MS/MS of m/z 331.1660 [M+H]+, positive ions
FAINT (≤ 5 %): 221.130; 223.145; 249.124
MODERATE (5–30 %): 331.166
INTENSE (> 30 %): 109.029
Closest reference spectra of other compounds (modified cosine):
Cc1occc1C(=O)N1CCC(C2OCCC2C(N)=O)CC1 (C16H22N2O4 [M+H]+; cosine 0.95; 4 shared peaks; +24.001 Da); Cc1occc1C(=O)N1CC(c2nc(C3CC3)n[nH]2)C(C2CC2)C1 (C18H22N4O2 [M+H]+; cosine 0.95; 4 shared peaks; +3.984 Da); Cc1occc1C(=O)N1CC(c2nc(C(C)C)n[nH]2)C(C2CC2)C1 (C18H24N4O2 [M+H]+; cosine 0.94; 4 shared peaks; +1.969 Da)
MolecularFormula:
C18H22N2O4
Write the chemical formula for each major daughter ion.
109.029 C6H5O2+
Give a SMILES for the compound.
Cc1occc1C(=O)N1CC(C)N(C(=O)c2ccoc2C)CC1C
Instrument:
Bruker timsTOF Pro 2
Collision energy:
20 eV
Collision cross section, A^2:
174.5
